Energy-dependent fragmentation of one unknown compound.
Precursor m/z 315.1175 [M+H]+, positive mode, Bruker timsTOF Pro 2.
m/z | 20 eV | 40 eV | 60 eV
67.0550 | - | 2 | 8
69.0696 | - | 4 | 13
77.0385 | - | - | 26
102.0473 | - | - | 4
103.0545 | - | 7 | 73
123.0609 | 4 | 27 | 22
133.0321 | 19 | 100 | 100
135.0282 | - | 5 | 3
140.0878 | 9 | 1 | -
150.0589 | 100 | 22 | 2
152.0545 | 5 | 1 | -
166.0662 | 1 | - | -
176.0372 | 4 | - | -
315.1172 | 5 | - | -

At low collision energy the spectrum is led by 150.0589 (C5H12NO2S+); at high energy, 133.0321 (C5H9O2S+) takes over.
{"fragments": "150.0589 C5H12NO2S+, 133.0321 C5H9O2S+, 123.0609 C8H8F+, 103.0545 C8H7+, 77.0385 C6H5+, 69.0696 C5H9+", "formula": "C14H19FN2O3S", "smiles": "O=C(NCCc1cccc(F)c1)NCC1CCS(=O)(=O)C1"}
